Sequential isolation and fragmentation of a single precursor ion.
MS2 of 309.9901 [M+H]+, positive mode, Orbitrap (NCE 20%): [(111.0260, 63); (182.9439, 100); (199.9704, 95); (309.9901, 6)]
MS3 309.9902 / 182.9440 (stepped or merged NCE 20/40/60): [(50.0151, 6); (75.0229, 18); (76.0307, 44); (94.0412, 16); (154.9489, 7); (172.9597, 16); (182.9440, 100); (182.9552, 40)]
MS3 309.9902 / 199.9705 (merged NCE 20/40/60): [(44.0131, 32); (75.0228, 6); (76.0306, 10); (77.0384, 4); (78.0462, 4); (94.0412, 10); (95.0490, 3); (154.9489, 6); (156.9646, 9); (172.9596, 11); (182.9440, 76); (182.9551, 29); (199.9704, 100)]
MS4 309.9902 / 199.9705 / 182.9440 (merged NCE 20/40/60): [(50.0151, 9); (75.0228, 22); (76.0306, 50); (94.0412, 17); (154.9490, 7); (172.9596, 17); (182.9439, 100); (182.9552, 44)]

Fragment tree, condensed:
C13H13BrNOS+, minus C6H9NS gives C7H4BrO+
C13H13BrNOS+, minus C6H6S gives C7H7BrNO+, minus H3N gives C7H4BrO+
1. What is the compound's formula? C13H12BrNOS
2. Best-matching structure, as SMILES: O=C(NCCc1cccs1)c1ccccc1Br
